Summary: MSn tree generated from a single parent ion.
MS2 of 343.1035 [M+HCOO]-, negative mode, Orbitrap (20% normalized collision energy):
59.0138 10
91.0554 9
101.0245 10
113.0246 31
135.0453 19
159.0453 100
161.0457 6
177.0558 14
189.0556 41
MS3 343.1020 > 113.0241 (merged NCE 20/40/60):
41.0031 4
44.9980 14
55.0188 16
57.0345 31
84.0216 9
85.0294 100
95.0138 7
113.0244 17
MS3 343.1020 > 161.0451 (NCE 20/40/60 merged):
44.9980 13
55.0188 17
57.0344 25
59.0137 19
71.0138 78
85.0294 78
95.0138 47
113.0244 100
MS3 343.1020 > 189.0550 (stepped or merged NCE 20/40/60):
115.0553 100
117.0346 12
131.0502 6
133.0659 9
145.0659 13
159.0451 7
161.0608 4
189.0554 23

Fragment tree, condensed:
C15H19O9- -(C10H14O6)-> C5H5O3-
C15H19O9- -(C9H10O4)-> C6H9O5-
C15H19O9- -(C4H10O6)-> C11H9O3-
FORMULA: C14H18O7
CLASS: Carbohydrates and carbohydrate conjugates
SMILES: O=C(Cc1ccccc1)OC1C(O)OC(CO)C(O)C1O
